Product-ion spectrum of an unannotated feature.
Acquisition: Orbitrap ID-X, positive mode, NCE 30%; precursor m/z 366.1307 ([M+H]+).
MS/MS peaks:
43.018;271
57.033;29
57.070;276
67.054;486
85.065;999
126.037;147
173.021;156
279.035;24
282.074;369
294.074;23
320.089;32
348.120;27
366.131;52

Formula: C19H18F3NO3
Smiles: c1c(C(=O)Nc2ccc(OCC3CCCO3)cc2)cccc1C(F)(F)F
